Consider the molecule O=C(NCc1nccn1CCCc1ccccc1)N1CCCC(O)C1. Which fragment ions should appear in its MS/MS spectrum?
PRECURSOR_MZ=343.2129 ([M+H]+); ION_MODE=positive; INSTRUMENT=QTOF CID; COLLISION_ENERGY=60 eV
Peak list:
199.123:124 171.092:162 169.076:95 130.066:69 95.061:218 91.054:999 81.045:320
Collision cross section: 182.0
